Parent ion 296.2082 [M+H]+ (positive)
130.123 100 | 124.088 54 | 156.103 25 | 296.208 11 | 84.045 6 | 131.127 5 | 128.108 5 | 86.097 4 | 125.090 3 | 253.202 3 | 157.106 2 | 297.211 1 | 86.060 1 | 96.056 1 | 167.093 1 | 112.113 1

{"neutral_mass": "295.2008", "candidate_formulas": "C14H25N5O2 (+0.3 ppm), C13H30ClN3O2 (-5.9 ppm), C12H24F3N5 (+8.6 ppm), C14H30FNO2S (+9.5 ppm); 8 CHNOPSFCl formulas within 10 ppm", "formula": "C14H25N5O2", "fragments": "156.103 C8H14NO2+, 130.123 C7H16NO+, 128.108 C7H14NO+, 124.088 C6H10N3+, 84.045 C4H6NO+", "smiles": "CCC1CN(C(=O)NCc2nn(CC)nc2C)CCCO1", "instrument": "Bruker timsTOF Pro 2", "collision_energy": "20 eV", "ccs": "173.3"}
